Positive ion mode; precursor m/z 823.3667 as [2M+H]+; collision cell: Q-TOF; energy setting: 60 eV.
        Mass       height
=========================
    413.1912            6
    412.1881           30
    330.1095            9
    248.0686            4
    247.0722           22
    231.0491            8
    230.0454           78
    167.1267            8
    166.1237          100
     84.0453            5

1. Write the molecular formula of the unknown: C22H25N3O5
2. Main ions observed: 412.1881 C22H26N3O5+, 330.1095 C16H16N3O5+, 230.0454 C12H8NO4+, 166.1237 C10H16NO+, 84.0453 C4H6NO+
3. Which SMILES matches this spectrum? O=C(NC1CC(=O)N(C2CCCCC2)C1)c1ncoc1-c1ccc2c(c1)OCCO2
4. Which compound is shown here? N-(1-cyclohexyl-5-oxopyrrolidin-3-yl)-5-(2,3-dihydro-1,4-benzodioxin-6-yl)-1,3-oxazole-4-carboxamide
